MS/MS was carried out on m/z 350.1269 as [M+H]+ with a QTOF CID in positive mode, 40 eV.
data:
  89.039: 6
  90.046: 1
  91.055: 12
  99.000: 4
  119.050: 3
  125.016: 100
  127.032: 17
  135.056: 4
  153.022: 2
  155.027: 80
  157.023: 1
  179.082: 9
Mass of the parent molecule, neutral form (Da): 349.1193. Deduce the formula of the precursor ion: C17H21ClN3O3+. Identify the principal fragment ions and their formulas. 179.082 C9H11N2O2+, 155.027 C8H8ClO+, 127.032 C7H8Cl+, 125.016 C7H6Cl+, 99.000 C5H4Cl+, 91.055 C7H7+, 89.039 C7H5+. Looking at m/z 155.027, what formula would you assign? C8H8ClO+. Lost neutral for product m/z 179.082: C8H10ClNO. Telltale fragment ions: 125.016 = chlorobenzyl, 91.055 = benzyl/tropylium. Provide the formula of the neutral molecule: C17H20ClN3O3. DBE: 9. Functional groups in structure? amide, methoxy, benzene ring, pyrazole, aryl chloride. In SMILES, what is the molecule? COc1c(Cl)cccc1CNC(=O)c1n[nH]c2c1CC(C)OC2C. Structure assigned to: rac-(5R,7S)-N-[(3-chloro-2-methoxyphenyl)methyl]-5,7-dimethyl-1H,4H,5H,7H-pyrano[3,4-c]pyrazole-3-carboxamide.
